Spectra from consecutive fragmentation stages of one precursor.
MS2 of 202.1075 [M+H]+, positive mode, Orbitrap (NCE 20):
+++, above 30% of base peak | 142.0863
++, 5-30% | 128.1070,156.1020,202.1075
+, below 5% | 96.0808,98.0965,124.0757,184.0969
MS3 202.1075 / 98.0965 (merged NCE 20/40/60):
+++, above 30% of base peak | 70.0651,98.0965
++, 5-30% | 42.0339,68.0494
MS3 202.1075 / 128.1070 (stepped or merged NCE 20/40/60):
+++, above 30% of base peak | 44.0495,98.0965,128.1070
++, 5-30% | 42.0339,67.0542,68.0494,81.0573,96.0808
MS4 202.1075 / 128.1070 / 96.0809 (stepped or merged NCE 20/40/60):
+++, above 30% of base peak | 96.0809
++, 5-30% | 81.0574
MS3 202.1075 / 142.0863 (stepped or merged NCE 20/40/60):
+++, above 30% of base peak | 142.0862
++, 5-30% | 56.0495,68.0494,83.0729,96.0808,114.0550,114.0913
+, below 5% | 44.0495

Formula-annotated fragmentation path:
C9H16NO4+, minus C3H4O4 gives C6H12N+
C9H16NO4+, minus C2H2O3 gives C7H14NO+, minus CH4O gives C6H10N+
C9H16NO4+, minus C2H4O2 gives C7H12NO2+
formula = C9H15NO4
smiles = COC1CCCCN(CC(=O)O)C1=O
